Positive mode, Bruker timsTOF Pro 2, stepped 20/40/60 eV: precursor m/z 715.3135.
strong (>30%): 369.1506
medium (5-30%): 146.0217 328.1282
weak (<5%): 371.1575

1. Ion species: [2M+Na]+
2. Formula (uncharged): C15H21F3N4O2
3. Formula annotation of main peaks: 146.0217 C6H5NNaO2+
4. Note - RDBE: 6
5. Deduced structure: Cc1noc(C2CC2)c1NC(=O)N1CCCN(CC(F)(F)F)CC1
